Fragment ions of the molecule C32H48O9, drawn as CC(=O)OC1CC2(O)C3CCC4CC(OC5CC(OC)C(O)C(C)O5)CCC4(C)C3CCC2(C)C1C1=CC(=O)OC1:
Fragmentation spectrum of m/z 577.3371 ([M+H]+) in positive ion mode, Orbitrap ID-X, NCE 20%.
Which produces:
69.0333, 0.68 [C4H5O+]
95.0489, 0.23 [C6H7O+]
113.0595, 1.00 [C6H9O2+]
145.0858, 0.71 [C7H13O3+]
337.2163, 0.08 [C23H29O2+]
355.2274, 0.10 [C23H31O3+]
373.2374, 0.21 [C23H33O4+]
